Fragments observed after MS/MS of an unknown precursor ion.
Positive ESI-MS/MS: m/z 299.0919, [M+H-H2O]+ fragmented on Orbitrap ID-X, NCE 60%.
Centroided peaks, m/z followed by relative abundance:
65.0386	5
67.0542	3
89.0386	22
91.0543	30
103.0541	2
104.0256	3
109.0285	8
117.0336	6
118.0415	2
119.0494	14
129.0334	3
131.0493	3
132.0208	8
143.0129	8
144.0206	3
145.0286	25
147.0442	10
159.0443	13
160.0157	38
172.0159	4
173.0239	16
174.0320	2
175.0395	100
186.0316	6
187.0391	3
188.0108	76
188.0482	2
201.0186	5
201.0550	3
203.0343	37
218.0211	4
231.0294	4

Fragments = 203.0343 C11H7O4+; 201.0186 C11H5O4+; 188.0108 C10H4O4+; 186.0316 C11H6O3+; 175.0395 C10H7O3+; 173.0239 C10H5O3+; 159.0443 C10H7O2+; 65.0386 C5H5+
Formula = C17H16O6
Rdbe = 10
Groups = alcohol, methoxy, benzene ring, furan
Smiles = C=C(C)C(O)COc1c2ccoc2c(OC)c2oc(=O)ccc12
Name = Apaensin
